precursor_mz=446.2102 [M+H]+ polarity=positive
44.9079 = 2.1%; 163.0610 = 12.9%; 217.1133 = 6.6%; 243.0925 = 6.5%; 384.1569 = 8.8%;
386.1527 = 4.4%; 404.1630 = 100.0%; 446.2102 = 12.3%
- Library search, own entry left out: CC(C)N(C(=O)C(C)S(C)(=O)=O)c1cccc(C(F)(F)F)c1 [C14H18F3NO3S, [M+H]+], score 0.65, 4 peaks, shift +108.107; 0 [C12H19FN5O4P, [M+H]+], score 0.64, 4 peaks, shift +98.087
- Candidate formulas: C15H35N5O6S2 (+0.1 ppm), C24H24FN7O (+0.6 ppm), C23H34ClF2NOS (+2.6 ppm), C16H36N3O7PS (+4.0 ppm), C19H27N9O2S (+4.7 ppm); 69 CHNOPSFCl formulas within 5 ppm
- Assigned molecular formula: C24H24FN7O
- Predicted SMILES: Cc1cc(F)c(C(=O)Nc2cccc(-c3nncn3C(C)C)n2)cc1-n1cnc(C2CC2)c1
- Molecule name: Selonsertib
- Instrument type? Orbitrap ID-X
- Energy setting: 30% (normalized)
